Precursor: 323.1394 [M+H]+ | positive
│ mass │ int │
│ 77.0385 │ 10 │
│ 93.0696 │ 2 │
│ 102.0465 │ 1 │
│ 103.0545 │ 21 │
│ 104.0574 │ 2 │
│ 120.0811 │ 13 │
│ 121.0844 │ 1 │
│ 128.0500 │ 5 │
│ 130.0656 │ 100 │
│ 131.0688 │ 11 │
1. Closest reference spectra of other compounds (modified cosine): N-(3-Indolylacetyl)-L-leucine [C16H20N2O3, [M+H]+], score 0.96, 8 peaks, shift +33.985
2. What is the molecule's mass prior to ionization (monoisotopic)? 322.1317
3. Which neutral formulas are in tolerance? C19H18N2O3 (+1.2 ppm), C9H19FN8O2S (-4.5 ppm), C11H23ClN6OS (-6.6 ppm); 47 CHNOPSFCl formulas within 10 ppm
4. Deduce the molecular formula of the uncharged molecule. C19H18N2O3
5. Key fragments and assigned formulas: 130.0656 C9H8N+; 128.0500 C9H6N+; 120.0811 C8H10N+; 103.0545 C8H7+; 77.0385 C6H5+
6. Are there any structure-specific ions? 130.0656 = indolylmethyl (quinolinium); 120.0811 = phenylalanine immonium; 77.0385 = phenyl
7. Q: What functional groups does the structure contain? carboxylic acid, amide, benzene ring, indole
8. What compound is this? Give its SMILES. O=C(Cc1c[nH]c2ccccc12)NC(Cc1ccccc1)C(=O)O
9. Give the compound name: indole-3-acetyl-phenylalanine
10. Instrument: Bruker timsTOF Pro 2
11. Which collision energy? 60 eV
12. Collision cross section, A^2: 171.3
